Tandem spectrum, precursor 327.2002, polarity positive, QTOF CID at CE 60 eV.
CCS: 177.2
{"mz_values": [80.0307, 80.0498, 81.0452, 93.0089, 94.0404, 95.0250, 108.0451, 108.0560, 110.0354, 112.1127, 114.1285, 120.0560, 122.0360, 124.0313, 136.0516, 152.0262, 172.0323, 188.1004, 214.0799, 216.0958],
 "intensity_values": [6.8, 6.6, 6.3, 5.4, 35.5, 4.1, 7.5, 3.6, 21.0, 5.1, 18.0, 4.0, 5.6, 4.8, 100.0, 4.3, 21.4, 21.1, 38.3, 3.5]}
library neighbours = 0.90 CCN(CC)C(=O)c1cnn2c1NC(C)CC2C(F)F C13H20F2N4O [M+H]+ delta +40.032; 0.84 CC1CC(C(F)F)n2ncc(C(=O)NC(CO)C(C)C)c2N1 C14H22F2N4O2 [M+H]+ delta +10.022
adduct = [M+H]+
neutral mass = 326.1918
formula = C16H24F2N4O
smiles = CCC1C(C)CCN1C(=O)c1cnn2c1NC(C)CC2C(F)F
